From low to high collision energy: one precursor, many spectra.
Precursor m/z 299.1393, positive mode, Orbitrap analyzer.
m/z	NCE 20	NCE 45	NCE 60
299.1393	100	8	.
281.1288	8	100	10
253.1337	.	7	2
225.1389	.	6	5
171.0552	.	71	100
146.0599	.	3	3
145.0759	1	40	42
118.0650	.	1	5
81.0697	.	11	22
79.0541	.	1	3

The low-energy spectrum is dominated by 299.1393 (C17H19N2O3+), the high-energy spectrum by 171.0552 (C10H7N2O+).
1. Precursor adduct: [M+H]+
2. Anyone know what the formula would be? C17H18N2O3
3. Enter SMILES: O=C(O)C1CCCCC1C(=O)Nc1cnc2ccccc2c1
